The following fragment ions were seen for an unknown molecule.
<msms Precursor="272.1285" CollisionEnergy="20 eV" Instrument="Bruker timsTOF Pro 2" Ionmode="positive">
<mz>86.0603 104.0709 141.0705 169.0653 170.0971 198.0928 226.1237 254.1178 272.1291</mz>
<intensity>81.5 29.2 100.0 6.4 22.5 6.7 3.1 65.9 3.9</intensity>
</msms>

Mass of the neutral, [M+H]+ basis: 272.1285 - 1.0073 = 271.1212 Da
The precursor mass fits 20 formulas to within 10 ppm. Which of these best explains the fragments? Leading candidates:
C7H19FN5O3P +1.0 ppm, 98%
C16H17NO3 +1.4 ppm, 98%
C10H18N5O2P +5.2 ppm, 99%
C9H14FN7O2 +7.1 ppm, 76%
C7H22N5O2PS -7.2 ppm, 67%
Coverage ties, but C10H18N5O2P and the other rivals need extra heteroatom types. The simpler C16H17NO3 is right (+1.4 ppm; RDBE 9).
With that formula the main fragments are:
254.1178 C16H16NO2+, loss of water (H2O)
170.0971 C12H12N+, loss of C4H6O3
141.0705 C11H9+, loss of C5H9NO3
104.0709 C4H10NO2+, loss of C12H8O
86.0603 C4H8NO+, loss of C12H10O2
Possible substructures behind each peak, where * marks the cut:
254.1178 *C(=O)C(C)CNC(=O)Cc1cccc2ccccc12
141.0705 *Cc1cccc2ccccc12
104.0709 *NCC(C)C(=O)O
Identified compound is 2-methyl-3-[2-(naphthalen-1-yl)acetamido]propanoic acid; C16H17NO3; C(C)(CNC(=O)Cc1cccc2ccccc12)C(=O)O
